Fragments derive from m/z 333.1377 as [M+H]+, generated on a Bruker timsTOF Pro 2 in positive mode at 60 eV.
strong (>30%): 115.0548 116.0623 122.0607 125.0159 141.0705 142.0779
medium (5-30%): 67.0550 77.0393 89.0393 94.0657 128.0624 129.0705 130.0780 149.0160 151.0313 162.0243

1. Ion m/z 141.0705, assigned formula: C11H9+
2. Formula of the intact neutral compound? C18H21ClN2O2
3. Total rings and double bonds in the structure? 9
4. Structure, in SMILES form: Cc1ccc(C(=O)N2CC(CO)C(c3ccc(Cl)cc3)C2)n1C
5. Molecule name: [(3S,4R)-4-(4-chlorophenyl)-1-(1,5-dimethyl-1H-pyrrole-2-carbonyl)pyrrolidin-3-yl]methanol
